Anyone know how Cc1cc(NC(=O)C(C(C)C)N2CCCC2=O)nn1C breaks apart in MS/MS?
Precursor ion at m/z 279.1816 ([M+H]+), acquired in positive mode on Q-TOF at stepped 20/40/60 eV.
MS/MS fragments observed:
86.061  9
98.061  4
140.108  100
168.103  11
233.177  3
261.172  6
CCS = 166.7
